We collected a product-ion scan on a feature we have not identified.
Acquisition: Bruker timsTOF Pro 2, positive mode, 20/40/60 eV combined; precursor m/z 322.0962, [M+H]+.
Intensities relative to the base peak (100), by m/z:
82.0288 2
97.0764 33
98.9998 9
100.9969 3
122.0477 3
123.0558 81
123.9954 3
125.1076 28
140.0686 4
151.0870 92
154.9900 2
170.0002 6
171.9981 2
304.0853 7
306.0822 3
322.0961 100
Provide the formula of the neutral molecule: C15H16ClN3O3. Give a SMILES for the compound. CCn1nc(C)c(C(=O)Nc2cc(Cl)cc(C(=O)O)c2)c1C.
